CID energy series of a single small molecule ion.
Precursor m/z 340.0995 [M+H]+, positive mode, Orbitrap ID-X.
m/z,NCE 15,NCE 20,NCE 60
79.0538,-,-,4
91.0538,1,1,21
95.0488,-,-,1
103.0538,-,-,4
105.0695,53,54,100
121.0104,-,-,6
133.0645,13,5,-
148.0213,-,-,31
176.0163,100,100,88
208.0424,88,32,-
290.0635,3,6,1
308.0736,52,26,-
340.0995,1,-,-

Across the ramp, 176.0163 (C9H6NOS+) is the base peak at the low end and 105.0695 (C8H9+) at the high end.
Fragments	308.0736 C18H14NO2S+; 208.0424 C10H10NO2S+; 176.0163 C9H6NOS+; 148.0213 C8H6NS+; 133.0645 C9H9O+; 105.0695 C8H9+; 91.0538 C7H7+
Formula	C19H17NO3S
Smiles	COC(=O)c1sc2ccccc2c1NC(=O)CCc1ccccc1
